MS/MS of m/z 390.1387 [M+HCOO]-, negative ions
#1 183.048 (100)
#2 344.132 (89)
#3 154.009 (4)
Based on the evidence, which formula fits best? C19H23NO3S
In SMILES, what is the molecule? CCc1ccc(CNC(=O)Cc2cccc(S(=O)(=O)CC)c2)cc1
Instrument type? Bruker timsTOF Pro 2
Energy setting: 20 eV
CCS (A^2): 190.2
